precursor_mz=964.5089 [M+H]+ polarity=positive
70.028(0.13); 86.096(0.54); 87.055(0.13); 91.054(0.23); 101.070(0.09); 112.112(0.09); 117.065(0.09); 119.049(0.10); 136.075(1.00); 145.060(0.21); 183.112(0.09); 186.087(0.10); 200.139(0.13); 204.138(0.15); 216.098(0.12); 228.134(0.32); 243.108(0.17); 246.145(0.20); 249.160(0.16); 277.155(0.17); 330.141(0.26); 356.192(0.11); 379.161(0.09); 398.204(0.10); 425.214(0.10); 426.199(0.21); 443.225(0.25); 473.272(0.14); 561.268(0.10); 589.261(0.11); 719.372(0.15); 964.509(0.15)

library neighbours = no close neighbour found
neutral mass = 963.5025
formula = C43H69N11O14
fragments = 719.372 C33H51N8O10+, 277.155 C15H21N2O3+, 249.160 C14H21N2O2+, 246.145 C10H20N3O4+, 228.134 C10H18N3O3+, 136.075 C8H10NO+, 91.054 C7H7+, 86.096 C5H12N+
rdbe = 15
groups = carboxylic acid; amide; phenol; alcohol; primary amine; benzene ring
name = Carcinoembryonic Antigen CEA
smiles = CC(C)CC(NC(=O)C(CC(N)=O)NC(=O)C(CC(C)C)NC(=O)C(CC(N)=O)NC(=O)C(C)NC(=O)CNC(=O)C(CO)NC(=O)C(CC(C)C)NC(=O)C(N)Cc1ccc(O)cc1)C(=O)O
instrument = Orbitrap ID-X
collision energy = merged NCE 20/30/60
